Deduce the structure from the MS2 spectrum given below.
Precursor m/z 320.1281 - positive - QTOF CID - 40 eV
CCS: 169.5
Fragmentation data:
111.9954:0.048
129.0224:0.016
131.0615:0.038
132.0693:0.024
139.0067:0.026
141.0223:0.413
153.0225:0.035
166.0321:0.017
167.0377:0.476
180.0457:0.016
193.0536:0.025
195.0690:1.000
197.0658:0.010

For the [M+H]+ case the neutral comes to 320.1281 - 1.0073 = 319.1208 Da.
Of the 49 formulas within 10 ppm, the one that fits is C15H18ClN5O (+2.6 ppm, RDBE 9).
Main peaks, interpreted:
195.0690 C10H12ClN2+, loss of C5H7N3O
167.0377 C8H8ClN2+, loss of C7H11N3O
153.0225 C7H6ClN2+, loss of C8H13N3O
141.0223 C6H6ClN2+, loss of C9H13N3O
111.9954 C5H3ClN+, loss of C10H16N4O
Q: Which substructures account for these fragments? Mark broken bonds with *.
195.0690 *C1CCCN(c2ccc(Cl)cn2)C1
111.9954 *c1ccc(Cl)cn1
Identified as CNC(=O)c1ccn(C2CCCN(c3ccc(Cl)cn3)C2)n1 (molecular formula C15H18ClN5O).
